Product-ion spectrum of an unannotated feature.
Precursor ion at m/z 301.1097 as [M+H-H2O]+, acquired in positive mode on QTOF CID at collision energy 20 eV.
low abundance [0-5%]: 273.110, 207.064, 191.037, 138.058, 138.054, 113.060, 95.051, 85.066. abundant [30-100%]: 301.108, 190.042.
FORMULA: C15H15FN4O3
SMILES: C1(NC(=O)c2cnn(-c3ccc(F)cc3)n2)CCC(C(=O)O)C1
